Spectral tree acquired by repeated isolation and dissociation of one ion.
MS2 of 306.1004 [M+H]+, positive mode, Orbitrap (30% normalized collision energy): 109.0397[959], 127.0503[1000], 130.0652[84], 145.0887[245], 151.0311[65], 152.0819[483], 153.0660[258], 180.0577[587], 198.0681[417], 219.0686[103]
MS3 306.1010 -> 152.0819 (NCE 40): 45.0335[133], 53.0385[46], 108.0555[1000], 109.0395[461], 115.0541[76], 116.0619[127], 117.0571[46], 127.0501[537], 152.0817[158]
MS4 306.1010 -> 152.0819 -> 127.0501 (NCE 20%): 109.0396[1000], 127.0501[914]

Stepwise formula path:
C15H17ClN3O2+ -(C8H7ClO)-> C7H10N3O+
1. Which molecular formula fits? C15H16ClN3O2
2. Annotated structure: Cc1cc(C(=O)N2CCOC(c3ccc(Cl)cc3)C2)n[nH]1
